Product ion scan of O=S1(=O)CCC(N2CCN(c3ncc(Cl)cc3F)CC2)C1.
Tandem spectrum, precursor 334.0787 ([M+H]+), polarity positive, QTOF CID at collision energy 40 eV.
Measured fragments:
>30%	173.0281,162.0589
5-30%	199.0437,254.0855,213.0468,171.0119
CCS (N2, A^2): 173.9
